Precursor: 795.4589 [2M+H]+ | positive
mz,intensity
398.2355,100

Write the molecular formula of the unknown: C22H28FN5O
Assign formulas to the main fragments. 398.2355 C22H29FN5O+
Instrument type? Bruker timsTOF Pro 2
Collision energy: 40 eV
Collision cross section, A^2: 283.7
